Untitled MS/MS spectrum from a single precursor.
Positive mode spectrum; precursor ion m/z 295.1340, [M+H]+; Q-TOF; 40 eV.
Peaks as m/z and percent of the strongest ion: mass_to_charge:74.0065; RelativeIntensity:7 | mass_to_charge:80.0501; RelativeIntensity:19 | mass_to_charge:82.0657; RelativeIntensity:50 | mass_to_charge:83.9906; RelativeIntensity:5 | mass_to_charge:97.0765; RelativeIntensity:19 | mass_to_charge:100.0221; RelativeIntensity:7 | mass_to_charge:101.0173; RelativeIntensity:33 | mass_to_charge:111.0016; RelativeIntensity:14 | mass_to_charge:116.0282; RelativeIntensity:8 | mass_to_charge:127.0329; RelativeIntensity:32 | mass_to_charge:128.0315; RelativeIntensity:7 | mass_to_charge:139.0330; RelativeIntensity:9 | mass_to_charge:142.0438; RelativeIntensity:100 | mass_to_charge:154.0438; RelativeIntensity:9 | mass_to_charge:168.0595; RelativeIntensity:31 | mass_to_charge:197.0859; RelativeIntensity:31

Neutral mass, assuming [M+H]+: 295.1340 - 1.0073 = 294.1267 Da.
Mass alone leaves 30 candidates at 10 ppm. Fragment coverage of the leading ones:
C12H18N6OS +1.5 ppm, 98%
C9H19FN6O2S -2.4 ppm, 98%
C11H20ClFN4O2 +2.9 ppm, 79%
C10H23N4O2PS -4.1 ppm, 98%
Result: C12H18N6OS (+1.5 ppm, RDBE 7). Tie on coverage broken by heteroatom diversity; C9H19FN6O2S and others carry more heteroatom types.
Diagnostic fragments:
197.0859 C8H13N4S+, loss of C4H6N2O
168.0595 C7H10N3S+, loss of C5H9N3O
142.0438 C5H8N3S+, loss of C7H11N3O
127.0329 C5H7N2S+, loss of C7H12N4O
101.0173 C3H5N2S+, loss of C9H14N4O
97.0765 C5H9N2+, loss of C7H10N4OS
82.0657 C5H8N+, loss of C7H11N5OS
Structure: CCc1noc(CN2CCN(c3nc(C)ns3)CC2)n1 (C12H18N6OS).
